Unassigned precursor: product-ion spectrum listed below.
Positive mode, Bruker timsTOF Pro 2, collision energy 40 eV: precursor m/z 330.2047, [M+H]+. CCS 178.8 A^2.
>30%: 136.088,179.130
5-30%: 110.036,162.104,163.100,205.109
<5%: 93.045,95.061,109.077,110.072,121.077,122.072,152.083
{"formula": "C16H23N7O", "name": "4-(2-methylpyrimidin-4-yl)-N-[1-(propan-2-yl)-1H-pyrazol-4-yl]piperazine-1-carboxamide", "smiles": "Cc1nccc(N2CCN(C(=O)Nc3cnn(C(C)C)c3)CC2)n1"}
